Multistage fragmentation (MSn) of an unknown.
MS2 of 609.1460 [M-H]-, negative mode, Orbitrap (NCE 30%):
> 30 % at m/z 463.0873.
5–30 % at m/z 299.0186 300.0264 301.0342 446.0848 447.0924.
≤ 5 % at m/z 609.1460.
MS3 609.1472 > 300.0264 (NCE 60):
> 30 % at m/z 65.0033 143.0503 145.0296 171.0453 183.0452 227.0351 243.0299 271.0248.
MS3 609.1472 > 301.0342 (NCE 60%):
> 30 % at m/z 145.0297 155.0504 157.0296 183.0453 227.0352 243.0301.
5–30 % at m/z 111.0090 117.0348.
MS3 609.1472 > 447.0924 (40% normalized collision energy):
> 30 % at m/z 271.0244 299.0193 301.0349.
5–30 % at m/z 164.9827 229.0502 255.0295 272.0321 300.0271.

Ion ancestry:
C27H29O16- -(C12H21O9)-> C15H8O7-
C27H29O16- -(C12H20O9)-> C15H9O7-
C27H29O16- -(C6H10O5)-> C21H19O11-
Elemental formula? C27H30O16. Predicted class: Phenylpropanoids and polyketides / Flavonoids. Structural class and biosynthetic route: Shikimates and Phenylpropanoids > Flavonoids > Flavonols. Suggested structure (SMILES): OCC1OC(Oc2c(-c3ccc(O)cc3)oc3c(O)c(OC4OC(C)C(O)C(O)C4O)cc(O)c3c2=O)C(O)C(O)C1O. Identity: Sinocrassoside C1.
